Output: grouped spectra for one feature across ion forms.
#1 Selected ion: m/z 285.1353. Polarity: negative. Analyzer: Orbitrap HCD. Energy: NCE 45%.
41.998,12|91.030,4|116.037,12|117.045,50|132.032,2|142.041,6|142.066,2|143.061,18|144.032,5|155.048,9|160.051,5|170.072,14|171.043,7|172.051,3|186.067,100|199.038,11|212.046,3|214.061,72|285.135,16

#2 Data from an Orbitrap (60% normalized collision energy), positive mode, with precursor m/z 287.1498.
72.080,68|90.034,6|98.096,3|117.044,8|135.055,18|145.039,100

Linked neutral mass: 286.1426 from 285.1353 as [M-H]-; 286.1425 from 287.1498 as [M+H]+
formula	C15H18N4O2
fragments	from the [M-H]- precursor, 214.061 C11H8N3O2-, 186.067 C10H8N3O-, 170.072 C10H8N3-, 117.045 C7H5N2-, 116.037 C7H4N2-
smiles	CC(NC(=O)c1ccc2cn[nH]c2c1)C(=O)N1CCCC1
